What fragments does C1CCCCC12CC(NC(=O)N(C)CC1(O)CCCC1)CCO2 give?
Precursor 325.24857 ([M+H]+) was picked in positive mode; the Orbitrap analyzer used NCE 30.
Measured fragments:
big peaks (>30%): 112.11219, 155.11797
mid-size peaks (5-30%): 81.06995, 130.12276, 135.11698, 138.09157, 153.12759, 211.14455, 307.23870
small peaks (<5%): 56.04955, 173.12879, 181.13395
